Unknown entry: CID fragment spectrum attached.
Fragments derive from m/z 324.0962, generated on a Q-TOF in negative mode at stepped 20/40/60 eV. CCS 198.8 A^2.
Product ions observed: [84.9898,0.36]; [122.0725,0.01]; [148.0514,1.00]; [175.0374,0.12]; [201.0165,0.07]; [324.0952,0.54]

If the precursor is [M-H]-, then M = 324.0962 + 1.0073 = 325.1035 Da.
Even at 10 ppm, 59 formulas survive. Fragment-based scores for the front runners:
C15H14F3N3O2 -1.0 ppm, 100%
C16H18F2NO2P -2.6 ppm, 100%
C12H15F4N3O3 -4.5 ppm, 100%
C15H14F3N3O2 or C12H15F4N3O3? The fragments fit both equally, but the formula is C15H14F3N3O2 (-1.0 ppm, RDBE 9).
Taking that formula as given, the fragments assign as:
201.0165 C9H4F3O2-, loss of C6H9N3
175.0374 C8H6F3O-, loss of C7H7N3O
148.0514 C7H6N3O-, loss of C8H7F3O
84.9898 CF3O-, loss of C14H13N3O
Best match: O=C(Cc1cccc(OC(F)(F)F)c1)Nc1cc(C2CC2)n[nH]1 [C15H14F3N3O2]
